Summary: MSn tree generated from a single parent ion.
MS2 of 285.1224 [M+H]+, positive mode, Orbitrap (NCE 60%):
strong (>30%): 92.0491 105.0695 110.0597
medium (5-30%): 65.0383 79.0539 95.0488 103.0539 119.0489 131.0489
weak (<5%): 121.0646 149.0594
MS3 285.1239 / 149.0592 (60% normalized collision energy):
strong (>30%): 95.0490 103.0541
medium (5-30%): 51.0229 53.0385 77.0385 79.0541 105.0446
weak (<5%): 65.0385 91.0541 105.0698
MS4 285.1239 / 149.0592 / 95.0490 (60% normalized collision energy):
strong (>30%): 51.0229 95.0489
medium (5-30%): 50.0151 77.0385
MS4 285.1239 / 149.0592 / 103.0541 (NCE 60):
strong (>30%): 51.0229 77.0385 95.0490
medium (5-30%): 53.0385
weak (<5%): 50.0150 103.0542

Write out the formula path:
C16H17N2O3+, minus C7H8N2O gives C9H9O2+, minus C3H2O gives C6H7O+
C16H17N2O3+, minus C7H8N2O gives C9H9O2+, minus CH2O2 gives C8H7+
FORMULA: C16H16N2O3
SMILES: Cc1cccc(C(=O)NCCc2ccc(C(=O)O)cc2)n1
